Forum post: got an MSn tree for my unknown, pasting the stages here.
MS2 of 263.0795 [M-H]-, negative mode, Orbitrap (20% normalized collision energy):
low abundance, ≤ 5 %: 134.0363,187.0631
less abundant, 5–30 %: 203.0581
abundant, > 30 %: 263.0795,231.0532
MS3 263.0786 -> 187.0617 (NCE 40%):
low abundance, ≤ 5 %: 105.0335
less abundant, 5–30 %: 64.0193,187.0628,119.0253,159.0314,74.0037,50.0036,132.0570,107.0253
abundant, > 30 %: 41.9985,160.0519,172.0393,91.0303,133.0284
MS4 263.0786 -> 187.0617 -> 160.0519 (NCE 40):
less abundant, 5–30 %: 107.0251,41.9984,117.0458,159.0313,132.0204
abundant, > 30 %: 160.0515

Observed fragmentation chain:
C11H11N4O4- -(C2H4O3)-> C9H7N4O- -(CHN)-> C8H6N3O-
Question: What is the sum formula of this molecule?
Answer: C11H12N4O4
Question: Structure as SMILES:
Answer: COC(=O)C(C)NC(=O)c1ccc2[nH]c(=O)[nH]c2n1
